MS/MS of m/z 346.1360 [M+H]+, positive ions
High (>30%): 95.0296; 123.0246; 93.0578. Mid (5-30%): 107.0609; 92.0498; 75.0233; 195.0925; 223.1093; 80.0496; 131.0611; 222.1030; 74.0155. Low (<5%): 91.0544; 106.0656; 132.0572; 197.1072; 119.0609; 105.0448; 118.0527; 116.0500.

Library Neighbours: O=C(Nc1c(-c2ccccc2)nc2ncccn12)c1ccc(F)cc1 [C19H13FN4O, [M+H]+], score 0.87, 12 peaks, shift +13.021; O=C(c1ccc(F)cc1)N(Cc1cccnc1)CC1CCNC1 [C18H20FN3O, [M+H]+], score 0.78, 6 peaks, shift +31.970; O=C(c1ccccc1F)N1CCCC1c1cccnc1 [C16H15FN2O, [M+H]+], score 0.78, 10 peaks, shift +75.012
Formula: C21H16FN3O
Smiles: c1cccc(-c2nc3c(C)cccn3c2NC(=O)c2ccc(F)cc2)c1
Instrument: Bruker timsTOF Pro 2
Collision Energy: 60 eV
Ccs: 184.3
